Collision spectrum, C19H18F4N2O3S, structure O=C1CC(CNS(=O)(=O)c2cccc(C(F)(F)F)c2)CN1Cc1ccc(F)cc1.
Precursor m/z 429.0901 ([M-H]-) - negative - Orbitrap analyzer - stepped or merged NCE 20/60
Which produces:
mz,intensity,formula
64.9698,9,HO2S-
81.0216,4,C4H3NO-
145.0265,11,C7H4F3-
160.0373,85,
161.0213,3,
208.9881,8,
221.1090,3,
223.9992,100,
429.0900,83,C19H17F4N2O3S-
